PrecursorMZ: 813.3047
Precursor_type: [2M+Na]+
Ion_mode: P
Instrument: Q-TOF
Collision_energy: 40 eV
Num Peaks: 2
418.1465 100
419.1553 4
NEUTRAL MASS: 395.1569
FORMULA: C18H20F3N5O2
